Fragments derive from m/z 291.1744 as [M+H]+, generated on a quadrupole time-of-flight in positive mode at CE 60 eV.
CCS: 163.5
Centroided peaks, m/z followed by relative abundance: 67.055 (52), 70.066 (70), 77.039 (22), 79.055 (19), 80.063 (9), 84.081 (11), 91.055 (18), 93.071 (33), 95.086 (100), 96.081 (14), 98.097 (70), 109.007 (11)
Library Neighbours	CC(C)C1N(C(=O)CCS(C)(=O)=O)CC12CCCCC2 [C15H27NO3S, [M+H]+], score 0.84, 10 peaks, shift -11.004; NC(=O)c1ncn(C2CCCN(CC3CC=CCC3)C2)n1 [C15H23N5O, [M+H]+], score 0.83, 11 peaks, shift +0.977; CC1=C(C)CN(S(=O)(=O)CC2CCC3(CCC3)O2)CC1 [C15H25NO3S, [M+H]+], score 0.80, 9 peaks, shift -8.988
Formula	C13H26N2O3S
Fragments	98.097 C6H12N+; 95.086 C7H11+; 93.071 C7H9+; 91.055 C7H7+; 79.055 C6H7+; 77.039 C6H5+; 70.066 C4H8N+; 67.055 C5H7+
Smiles	CC1(CO)CCCC1NS(=O)(=O)N1CCCCCC1
